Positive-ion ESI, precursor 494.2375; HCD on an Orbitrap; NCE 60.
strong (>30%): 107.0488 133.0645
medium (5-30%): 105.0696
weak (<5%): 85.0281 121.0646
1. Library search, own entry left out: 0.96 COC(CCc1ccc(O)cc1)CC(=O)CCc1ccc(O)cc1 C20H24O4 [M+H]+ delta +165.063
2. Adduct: [M+NH4]+
3. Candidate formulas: C19H41O7PS2 (+1.1 ppm), C25H32O9 (-2.0 ppm), C20H34FN4O4PS (+3.0 ppm), C21H33F5O4S (+3.6 ppm), C27H34F2OS2 (+3.7 ppm); 121 CHNOPSFCl formulas within 5 ppm
4. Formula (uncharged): C25H32O9
5. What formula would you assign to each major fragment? 133.0645 C9H9O+, 107.0488 C7H7O+, 105.0696 C8H9+
6. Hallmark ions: 107.0488 = hydroxybenzyl
7. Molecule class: Linear diarylheptanoids
8. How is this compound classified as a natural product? Shikimates and Phenylpropanoids / Diarylheptanoids
9. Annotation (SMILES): O=C(CCc1ccc(O)cc1)CC(CCc1ccc(O)cc1)OC1OC(CO)C(O)C(O)C1O
10. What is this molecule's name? 1,7-bis(4-hydroxyphenyl)-5-[(2R,3R,4S,5S,6R)-3,4,5-trihydroxy-6-(hydroxymethyl)oxan-2-yl]oxyheptan-3-one
